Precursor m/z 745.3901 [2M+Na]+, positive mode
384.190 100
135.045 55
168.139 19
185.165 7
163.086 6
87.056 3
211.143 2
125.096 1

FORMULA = C19H27N3O4
FRAGMENTS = 384.190 C19H27N3NaO4+; 168.139 C10H18NO+; 135.045 C8H7O2+
RDBE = 8
SMILES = O=C(CC1CCCCC1)NCCNC(=O)NCc1ccc2c(c1)OCO2
NAME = N-[2-({[(1,3-dioxaindan-5-yl)methyl]carbamoyl}amino)ethyl]-2-cyclohexylacetamide
INSTRUMENT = Bruker timsTOF Pro 2
COLLISION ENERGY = 60 eV
CCS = 272.3
